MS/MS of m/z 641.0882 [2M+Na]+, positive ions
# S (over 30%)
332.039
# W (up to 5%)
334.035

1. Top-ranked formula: C14H15NO3S2
2. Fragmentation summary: 332.039 C14H15NNaO3S2+
3. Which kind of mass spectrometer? Bruker timsTOF Pro 2
4. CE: 20 eV
5. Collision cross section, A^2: 234.1
